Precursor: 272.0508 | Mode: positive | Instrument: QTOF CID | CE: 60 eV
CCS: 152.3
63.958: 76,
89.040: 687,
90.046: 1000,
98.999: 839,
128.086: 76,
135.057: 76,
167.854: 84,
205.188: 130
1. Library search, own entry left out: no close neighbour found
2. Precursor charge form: [M+H-NH3]+
3. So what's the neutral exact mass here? 288.0699
4. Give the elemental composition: C12H17ClN2O2S
5. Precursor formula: C12H15ClNO2S+
6. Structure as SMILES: Cc1cc(Cl)ccc1S(=O)(=O)N1CCCC(N)C1
7. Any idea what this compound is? 1-(4-chloro-2-methylbenzenesulfonyl)piperidin-3-amine
